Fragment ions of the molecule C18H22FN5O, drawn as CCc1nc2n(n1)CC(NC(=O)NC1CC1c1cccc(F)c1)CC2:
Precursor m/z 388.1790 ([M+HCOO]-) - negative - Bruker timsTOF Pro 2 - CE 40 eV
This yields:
[95.0308, 23], [109.0641, 2], [148.0569, 59], [148.0887, 35], [150.0731, 74], [165.1147, 100], [166.0677, 6], [191.0946, 31], [315.1621, 7], [315.1693, 2]
CCS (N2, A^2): 204.2
